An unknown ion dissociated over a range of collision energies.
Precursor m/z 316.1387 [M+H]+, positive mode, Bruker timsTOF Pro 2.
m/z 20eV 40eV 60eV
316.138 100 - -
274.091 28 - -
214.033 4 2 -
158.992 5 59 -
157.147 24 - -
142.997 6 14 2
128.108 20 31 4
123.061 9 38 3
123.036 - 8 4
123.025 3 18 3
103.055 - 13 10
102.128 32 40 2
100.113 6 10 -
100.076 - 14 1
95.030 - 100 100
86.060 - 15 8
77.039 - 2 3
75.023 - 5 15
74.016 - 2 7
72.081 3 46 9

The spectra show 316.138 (C15H23FNO3S+) as the strongest signal at low energy, with 95.030 (C6H4F+) taking its place at high energy.
1. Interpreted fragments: 274.091 C12H17FNO3S+, 158.992 C6H4FO2S+, 157.147 C9H19NO+, 142.997 C6H4FOS+, 128.108 C7H14NO+, 102.128 C6H16N+, 100.076 C5H10NO+, 95.030 C6H4F+
2. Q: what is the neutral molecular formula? C15H22FNO3S
3. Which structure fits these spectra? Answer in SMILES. CCCN(CCC)C(=O)C(C)S(=O)(=O)c1ccc(F)cc1
